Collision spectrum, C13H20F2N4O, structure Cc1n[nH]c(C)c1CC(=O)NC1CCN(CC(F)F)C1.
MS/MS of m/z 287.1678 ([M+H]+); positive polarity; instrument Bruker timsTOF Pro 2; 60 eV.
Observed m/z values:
{"ms2": [[68.050, 3], [92.031, 8], [109.076, 100], [132.062, 3], [134.078, 13]]}
